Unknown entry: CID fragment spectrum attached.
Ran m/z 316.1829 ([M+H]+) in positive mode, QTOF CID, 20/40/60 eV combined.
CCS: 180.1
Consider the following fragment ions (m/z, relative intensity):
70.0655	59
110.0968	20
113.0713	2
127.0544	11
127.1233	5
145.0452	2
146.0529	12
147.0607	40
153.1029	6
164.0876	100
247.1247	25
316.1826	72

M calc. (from [M+H]+): 316.1829 - 1.0073 = 315.1756 Da
Even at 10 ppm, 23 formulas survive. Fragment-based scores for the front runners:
C15H23F2N3O2 -0.7 ppm, 72%
C8H23F2N9S -2.8 ppm, 83%
C18H22FN3O +3.0 ppm, 100%
C8H20F3N9O +4.2 ppm, 94%
C11H19F2N9 +7.9 ppm, 84%
C18H22FN3O is favoured by the fragmentation data (+3.0 ppm; RDBE 9).
Key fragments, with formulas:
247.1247 C14H16FN2O+, loss of C4H7N
164.0876 C10H11FN+, loss of C8H12N2O
153.1029 C8H13N2O+, loss of C10H10FN
147.0607 C10H8F+, loss of C8H15N3O
146.0529 C10H7F+, loss of C8H16N3O
127.1233 C7H15N2+, loss of C11H8FNO
127.0544 C10H7+, loss of C8H16FN3O
110.0968 C7H12N+, loss of C11H11FN2O
70.0655 C4H8N+, loss of C14H15FN2O
Interpreted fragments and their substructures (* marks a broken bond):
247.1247 *CC(*)CNC(=O)NC1C2Cc3cc(F)ccc3C21
164.0876 *NC1C2Cc3cc(F)ccc3C21
153.1029 *C(=O)NCC1CCN1C1CC1
147.0607 *C1C2Cc3cc(F)ccc3C12
Note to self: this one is O=C(NCC1CCN1C1CC1)NC1C2Cc3cc(F)ccc3C21, C18H22FN3O.
This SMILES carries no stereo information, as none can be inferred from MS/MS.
